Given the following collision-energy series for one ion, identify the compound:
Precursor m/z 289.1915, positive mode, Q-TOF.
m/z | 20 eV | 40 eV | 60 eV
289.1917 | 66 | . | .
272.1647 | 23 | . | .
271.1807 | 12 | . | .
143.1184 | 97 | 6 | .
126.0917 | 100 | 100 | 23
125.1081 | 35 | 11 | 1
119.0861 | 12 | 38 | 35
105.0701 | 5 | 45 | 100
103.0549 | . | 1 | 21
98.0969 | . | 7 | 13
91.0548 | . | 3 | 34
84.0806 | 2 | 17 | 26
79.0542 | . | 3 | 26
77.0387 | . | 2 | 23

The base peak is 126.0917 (C7H12NO+) when the collision energy is low and 105.0701 (C8H9+) when it is high.
1. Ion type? [M+H]+
2. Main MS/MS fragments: 272.1647 C17H22NO2+; 271.1807 C17H23N2O+; 143.1184 C7H15N2O+; 126.0917 C7H12NO+; 125.1081 C7H13N2+; 119.0861 C9H11+; 105.0701 C8H9+; 103.0549 C8H7+
3. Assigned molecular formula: C17H24N2O2
4. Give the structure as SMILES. Cc1ccccc1CCC(=O)NC1CCC(=O)NC1(C)C
